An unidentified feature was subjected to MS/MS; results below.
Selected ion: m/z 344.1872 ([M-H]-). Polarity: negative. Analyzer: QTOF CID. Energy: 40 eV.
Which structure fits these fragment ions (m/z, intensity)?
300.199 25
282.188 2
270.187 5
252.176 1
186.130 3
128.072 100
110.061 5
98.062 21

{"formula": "C20H27NO4", "smiles": "CC1(C)CCc2ccccc2C(NC(=O)C2(C(=O)O)CCOCC2)C1", "name": "4-({7,7-dimethyl-6,7,8,9-tetrahydro-5H-benzo[7]annulen-5-yl}carbamoyl)oxane-4-carboxylic acid"}
